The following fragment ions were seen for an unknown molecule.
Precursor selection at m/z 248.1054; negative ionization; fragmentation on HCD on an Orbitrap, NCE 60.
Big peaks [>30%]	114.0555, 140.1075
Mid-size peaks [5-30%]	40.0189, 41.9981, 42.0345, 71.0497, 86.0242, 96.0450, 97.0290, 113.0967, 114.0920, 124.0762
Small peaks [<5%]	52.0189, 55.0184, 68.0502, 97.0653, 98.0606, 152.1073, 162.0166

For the [M+Cl]- case the neutral comes to 248.1054 - 34.9694 = 213.1360 Da.
No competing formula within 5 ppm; C11H19NO3 fits at -2.3 ppm with RDBE 3.
My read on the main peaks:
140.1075 C8H14NO-, loss of C3H5ClO2
124.0762 C7H10NO-, loss of C4H9ClO2
114.0920 C6H12NO-, loss of C5H7ClO2
114.0555 C5H8NO2-, loss of C6H11ClO
96.0450 C5H6NO-, loss of C6H13ClO2
86.0242 C3H4NO2-, loss of C8H15ClO
71.0497 C4H7O-, loss of C7H12ClNO2
41.9981 CNO-, loss of C10H19ClO2; cyanate
40.0189 C2H2N-, loss of C9H17ClO3
Observed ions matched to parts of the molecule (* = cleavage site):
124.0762 *C(C)C(=O)NC1(*)CCC1
114.0920 *NC(=O)C(C)C(C)C
114.0555 *NC1(C(=O)O)CCC1
Confirmed: CC(C)C(C)C(=O)NC1(C(=O)O)CCC1 (C11H19NO3).
